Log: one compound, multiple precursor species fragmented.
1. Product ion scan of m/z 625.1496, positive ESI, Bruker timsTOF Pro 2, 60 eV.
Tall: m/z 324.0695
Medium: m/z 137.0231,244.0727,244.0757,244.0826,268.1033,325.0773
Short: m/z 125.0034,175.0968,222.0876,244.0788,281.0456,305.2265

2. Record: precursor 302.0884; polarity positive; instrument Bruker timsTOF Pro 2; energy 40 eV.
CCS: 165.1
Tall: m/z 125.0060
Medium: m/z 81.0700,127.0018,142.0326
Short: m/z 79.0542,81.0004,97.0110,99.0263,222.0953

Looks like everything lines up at 301.0802 from 625.1496 as [2M+Na]+, 301.0811 from 302.0884 as [M+H]+ neutral.
FORMULA	C13H19NO3S2
FRAGMENTS	from the [2M+Na]+ precursor, 324.0695 C13H19NNaO3S2+; 244.0826 C11H18NOS2+
SMILES	Cc1ccc(C(=O)NC2CCCC(S(C)(=O)=O)C2)s1
